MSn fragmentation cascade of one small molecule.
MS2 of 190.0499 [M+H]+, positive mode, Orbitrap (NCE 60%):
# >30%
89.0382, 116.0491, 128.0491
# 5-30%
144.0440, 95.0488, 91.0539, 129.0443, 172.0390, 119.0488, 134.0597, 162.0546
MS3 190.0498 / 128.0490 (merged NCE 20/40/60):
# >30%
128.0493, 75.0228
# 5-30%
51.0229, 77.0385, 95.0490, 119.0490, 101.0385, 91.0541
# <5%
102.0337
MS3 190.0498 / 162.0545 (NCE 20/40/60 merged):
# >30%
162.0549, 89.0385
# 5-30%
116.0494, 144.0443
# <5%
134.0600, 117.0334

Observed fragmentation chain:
C10H8NO3+, minus CH2O3 gives C9H6N+
C10H8NO3+, minus CO gives C9H8NO2+
Formula: C10H7NO3
Smiles: O=C(O)c1c[nH]c(=O)c2ccccc12
